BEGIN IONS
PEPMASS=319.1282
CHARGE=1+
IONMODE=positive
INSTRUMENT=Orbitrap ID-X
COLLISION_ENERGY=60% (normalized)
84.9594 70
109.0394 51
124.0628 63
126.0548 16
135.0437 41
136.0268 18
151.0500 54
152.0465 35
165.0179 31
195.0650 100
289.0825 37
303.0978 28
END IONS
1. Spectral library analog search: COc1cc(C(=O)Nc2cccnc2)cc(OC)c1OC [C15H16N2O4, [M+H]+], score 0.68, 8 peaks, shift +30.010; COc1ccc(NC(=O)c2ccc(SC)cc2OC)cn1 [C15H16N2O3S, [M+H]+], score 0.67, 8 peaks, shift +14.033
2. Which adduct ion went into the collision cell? [M+H]+
3. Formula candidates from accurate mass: C16H18N2O5 (-2.0 ppm), C12H14F4N6 (-2.1 ppm), C8H20ClFN6O4 (-2.9 ppm), C16H24ClFOS (-3.5 ppm); 26 CHNOPSFCl formulas within 5 ppm
4. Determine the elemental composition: C16H18N2O5
5. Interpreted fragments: 195.0650 C10H11O4+, 151.0500 C7H7N2O2+, 135.0437 C8H7O2+, 124.0628 C6H8N2O+, 109.0394 C5H5N2O+
6. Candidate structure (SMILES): COc1ccc(NC(=O)c2cc(OC)c(OC)c(OC)c2)cn1
